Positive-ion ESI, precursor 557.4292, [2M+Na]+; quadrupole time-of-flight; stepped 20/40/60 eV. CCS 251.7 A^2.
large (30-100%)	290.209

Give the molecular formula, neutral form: C16H29NO2.
